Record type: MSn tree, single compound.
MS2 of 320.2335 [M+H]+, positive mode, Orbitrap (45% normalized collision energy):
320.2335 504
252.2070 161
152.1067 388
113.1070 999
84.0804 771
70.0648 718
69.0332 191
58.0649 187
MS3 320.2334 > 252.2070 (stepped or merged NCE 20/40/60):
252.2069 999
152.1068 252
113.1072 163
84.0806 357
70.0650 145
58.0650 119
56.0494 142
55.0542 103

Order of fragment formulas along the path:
C18H30N3O2+ -(C4H4O)-> C14H26N3O+
{"formula": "C18H29N3O2", "smiles": "C1CC1C(=O)N1CCC(OCC#CCN2CCN(C)CC2)CC1"}
